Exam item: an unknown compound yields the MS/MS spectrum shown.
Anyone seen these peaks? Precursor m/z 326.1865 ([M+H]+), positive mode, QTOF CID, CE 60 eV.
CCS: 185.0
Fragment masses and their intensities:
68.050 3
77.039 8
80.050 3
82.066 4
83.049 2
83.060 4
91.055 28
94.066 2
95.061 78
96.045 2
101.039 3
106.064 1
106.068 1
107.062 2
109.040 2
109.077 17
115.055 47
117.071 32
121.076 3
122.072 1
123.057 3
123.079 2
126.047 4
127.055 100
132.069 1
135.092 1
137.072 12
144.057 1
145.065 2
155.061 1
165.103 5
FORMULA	C19H23N3O2
SMILES	C1C(C(=O)NC2CCCOC2c2cnn(C)c2)C1c1ccccc1
